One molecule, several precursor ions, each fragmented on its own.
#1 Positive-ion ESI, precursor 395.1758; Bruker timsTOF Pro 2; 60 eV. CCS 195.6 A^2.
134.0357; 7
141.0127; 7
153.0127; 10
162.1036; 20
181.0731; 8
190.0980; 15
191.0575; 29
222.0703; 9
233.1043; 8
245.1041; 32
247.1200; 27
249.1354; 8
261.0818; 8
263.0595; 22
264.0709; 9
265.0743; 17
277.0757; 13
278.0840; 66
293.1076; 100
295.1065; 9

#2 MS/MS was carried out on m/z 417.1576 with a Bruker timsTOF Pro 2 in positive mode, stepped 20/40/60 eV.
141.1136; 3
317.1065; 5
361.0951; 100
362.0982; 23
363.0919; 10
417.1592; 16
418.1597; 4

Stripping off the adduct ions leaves 394.1685 from 395.1758 as [M+H]+; 394.1684 from 417.1576 as [M+Na]+.
Formula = C18H26N4O4S
Fragments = from the [M+Na]+ precursor, 361.0951 C14H18N4NaO4S+; 317.1065 C15H17N4O2S+
Smiles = Cn1c(=O)c2c(SCC(=O)OC(C)(C)C)nc(C(C)(C)C)nc2n(C)c1=O
